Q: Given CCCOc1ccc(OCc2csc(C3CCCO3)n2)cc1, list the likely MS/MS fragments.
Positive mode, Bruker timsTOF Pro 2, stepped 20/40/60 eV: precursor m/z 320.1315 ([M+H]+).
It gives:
> 71.049 55 <C4H7O+>
> 150.037 9 <C8H8NS+>
> 168.048 100 <C8H10NOS+>
> 258.059 3 <C14H12NO2S+>
> 278.084 3 <C14H16NO3S+>
> 302.121 4 <C17H20NO2S+>
> 320.132 41 <C17H22NO3S+>
Collision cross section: 179.5
